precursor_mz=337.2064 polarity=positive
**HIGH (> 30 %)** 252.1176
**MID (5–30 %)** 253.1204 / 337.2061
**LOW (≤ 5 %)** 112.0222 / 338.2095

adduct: [M+H]+
formula: C17H28N4OS
fragments: 252.1176 C12H18N3OS+
smiles: n1c(CN2CCC(CNC(=O)NCC=C(C)C)CC2)csc1C
instrument: Bruker timsTOF Pro 2
collision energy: 20 eV
ccs: 185.8
